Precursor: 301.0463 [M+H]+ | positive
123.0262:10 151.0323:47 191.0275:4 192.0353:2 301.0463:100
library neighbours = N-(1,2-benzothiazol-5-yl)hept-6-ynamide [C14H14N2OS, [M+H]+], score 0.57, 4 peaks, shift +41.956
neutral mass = 300.0391
candidate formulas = C7H13F5N2OS2 (+0.3 ppm), C15H12N2OS2 (-0.3 ppm), C10H5ClN10 (+1.0 ppm), C14H14ClFO2S (+1.1 ppm), C10H12F4N2S2 (+4.1 ppm); 34 CHNOPSFCl formulas within 5 ppm
formula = C15H12N2OS2
smiles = O=C(CSc1ccccc1)Nc1ccc2scnc2c1
instrument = Orbitrap ID-X
collision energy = NCE 20
